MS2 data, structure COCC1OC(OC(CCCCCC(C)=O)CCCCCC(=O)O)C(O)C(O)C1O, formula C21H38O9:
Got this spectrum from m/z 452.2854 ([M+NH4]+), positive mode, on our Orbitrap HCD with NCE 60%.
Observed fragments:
187.1483:278 147.1168:999 145.1012:307 121.1010:184 119.0854:170 111.0802:274 109.0283:349 107.0853:246 105.0696:247 95.0853:358 93.0697:195 85.0282:431 83.0853:309 81.0697:446 81.0332:221 79.0540:192
